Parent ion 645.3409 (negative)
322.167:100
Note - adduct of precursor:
[2M-H]-
From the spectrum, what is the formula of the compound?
C18H21N5O
Top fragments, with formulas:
322.167 C18H20N5O-
MS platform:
Bruker timsTOF Pro 2
Collision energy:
40 eV
CCS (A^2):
257.2
